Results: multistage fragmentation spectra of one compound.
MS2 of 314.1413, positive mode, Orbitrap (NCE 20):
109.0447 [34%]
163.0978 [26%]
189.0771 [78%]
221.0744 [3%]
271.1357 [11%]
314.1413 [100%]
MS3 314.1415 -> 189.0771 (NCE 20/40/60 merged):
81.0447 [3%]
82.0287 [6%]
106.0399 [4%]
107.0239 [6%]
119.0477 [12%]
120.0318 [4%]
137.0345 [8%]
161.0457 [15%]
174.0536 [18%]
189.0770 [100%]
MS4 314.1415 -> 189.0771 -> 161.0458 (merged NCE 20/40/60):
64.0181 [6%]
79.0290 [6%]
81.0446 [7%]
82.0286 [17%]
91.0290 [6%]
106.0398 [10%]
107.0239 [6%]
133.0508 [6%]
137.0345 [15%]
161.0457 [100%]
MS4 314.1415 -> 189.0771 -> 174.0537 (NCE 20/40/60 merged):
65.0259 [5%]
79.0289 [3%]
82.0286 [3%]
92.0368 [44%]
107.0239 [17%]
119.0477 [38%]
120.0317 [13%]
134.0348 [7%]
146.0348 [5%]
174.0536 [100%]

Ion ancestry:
C16H17FN5O+ -(C7H8FN)-> C9H9N4O+ -(C2H4)-> C7H5N4O+
C16H17FN5O+ -(C7H8FN)-> C9H9N4O+ -(CH3)-> C8H6N4O+
1. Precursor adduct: [M+H]+
2. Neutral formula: C16H16FN5O
3. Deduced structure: CCc1nc2c(NC(=O)NCc3ccc(F)cc3)cccn2n1
4. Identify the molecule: 3-{2-ETHYL-[1,2,4]TRIAZOLO[1,5-A]PYRIDIN-8-YL}-1-[(4-FLUOROPHENYL)METHYL]UREA
